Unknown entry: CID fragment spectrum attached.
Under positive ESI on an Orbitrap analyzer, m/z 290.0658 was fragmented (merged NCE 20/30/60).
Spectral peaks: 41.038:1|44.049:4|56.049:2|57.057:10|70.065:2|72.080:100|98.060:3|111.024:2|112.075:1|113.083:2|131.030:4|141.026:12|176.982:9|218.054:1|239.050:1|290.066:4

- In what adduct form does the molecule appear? [M+H]+
- Empirical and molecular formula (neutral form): C12H13F2NO3S
- Which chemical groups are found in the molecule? amide, benzene ring, aryl fluoride
- What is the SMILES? c1cc(F)cc(S(=O)(=O)CC(=O)N(C)C2CC2)c1F
